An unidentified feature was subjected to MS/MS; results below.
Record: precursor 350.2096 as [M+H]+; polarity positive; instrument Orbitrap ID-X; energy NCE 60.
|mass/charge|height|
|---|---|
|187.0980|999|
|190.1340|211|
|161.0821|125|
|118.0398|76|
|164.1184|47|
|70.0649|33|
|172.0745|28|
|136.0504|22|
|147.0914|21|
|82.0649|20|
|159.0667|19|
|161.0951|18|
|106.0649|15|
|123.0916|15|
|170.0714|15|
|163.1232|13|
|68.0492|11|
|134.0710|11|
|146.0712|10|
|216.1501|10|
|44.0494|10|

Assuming [M+H]+, what neutral mass results? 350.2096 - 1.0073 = 349.2023 Da.
Formula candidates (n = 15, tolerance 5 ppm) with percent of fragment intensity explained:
C16H24FN7O -0.9 ppm, 100%
C19H23N7 +2.4 ppm, 99%
C18H28ClN5 -2.9 ppm, 98%
Fragment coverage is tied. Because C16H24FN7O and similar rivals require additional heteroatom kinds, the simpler C19H23N7 is chosen (+2.4 ppm; RDBE 12).
Assign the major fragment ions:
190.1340 C11H16N3+, loss of C8H8N4
187.0980 C10H11N4+, loss of C9H13N3
164.1184 C9H14N3+, loss of C10H10N4
161.0821 C8H9N4+, loss of C11H15N3
118.0398 C6H4N3+, loss of C13H20N4
70.0649 C4H8N+, loss of C15H16N6
Hence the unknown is Cc1nc(C2CC2)nc(N2CCN(c3ncnc4[nH]ccc34)CC2)c1C, corresponding to C19H23N7.
